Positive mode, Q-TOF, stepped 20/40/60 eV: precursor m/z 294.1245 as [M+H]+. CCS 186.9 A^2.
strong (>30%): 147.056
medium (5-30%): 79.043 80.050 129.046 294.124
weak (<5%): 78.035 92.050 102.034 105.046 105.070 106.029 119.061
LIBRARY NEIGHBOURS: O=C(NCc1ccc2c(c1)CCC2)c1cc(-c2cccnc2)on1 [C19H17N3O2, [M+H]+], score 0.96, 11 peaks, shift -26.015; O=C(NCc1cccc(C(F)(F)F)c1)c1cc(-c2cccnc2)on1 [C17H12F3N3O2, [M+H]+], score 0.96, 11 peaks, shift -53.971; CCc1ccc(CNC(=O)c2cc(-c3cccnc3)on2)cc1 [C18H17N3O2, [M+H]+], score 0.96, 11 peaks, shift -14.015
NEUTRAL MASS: 293.1164
FORMULA: C17H15N3O2
FRAGMENTS: 147.056 C8H7N2O+, 129.046 C8H5N2+, 79.043 C5H5N+
SMILES: Cc1ccc(CNC(=O)c2cc(-c3cccnc3)on2)cc1
NAME: N-[(4-methylphenyl)methyl]-5-(pyridin-3-yl)-1,2-oxazole-3-carboxamide
